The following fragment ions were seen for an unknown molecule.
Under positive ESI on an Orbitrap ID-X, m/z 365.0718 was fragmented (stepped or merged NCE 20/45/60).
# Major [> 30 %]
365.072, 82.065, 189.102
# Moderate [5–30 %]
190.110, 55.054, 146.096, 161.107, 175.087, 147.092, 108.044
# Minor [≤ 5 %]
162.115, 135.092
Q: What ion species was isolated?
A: [M+H]+
Q: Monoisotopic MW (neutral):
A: 364.0648
Q: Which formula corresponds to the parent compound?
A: C17H17ClN2O3S
Q: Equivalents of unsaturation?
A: 10
Q: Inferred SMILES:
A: O=C1CCCCN1c1ccc(NS(=O)(=O)c2ccccc2Cl)cc1
